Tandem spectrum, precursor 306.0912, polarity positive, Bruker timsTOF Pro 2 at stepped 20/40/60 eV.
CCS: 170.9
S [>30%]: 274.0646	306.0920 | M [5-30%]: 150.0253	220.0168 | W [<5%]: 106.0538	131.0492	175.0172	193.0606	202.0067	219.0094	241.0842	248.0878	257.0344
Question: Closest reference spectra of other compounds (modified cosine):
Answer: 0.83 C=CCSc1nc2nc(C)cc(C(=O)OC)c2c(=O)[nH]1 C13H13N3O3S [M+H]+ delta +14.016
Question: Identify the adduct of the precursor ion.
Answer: [M+H]+
Question: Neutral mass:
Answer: 305.0834
Question: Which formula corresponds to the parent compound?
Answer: C14H15N3O3S
Question: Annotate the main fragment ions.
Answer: 274.0646 C13H12N3O2S+, 248.0878 C12H14N3OS+, 220.0168 C9H6N3O2S+
Question: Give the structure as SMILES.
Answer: C=C(C)CSc1nc2nc(C)cc(C(=O)OC)c2c(=O)[nH]1
